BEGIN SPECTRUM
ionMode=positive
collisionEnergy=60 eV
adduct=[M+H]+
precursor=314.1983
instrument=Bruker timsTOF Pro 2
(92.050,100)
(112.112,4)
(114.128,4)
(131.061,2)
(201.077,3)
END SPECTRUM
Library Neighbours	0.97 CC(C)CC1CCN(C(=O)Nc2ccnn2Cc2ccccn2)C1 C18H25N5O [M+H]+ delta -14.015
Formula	C17H23N5O
Precursor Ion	C17H24N5O+
Groups	urea; pyridine; pyrazole; long alkyl chain
Smiles	O=C(Nc1ccnn1Cc1ccccn1)N1CCCCCCC1
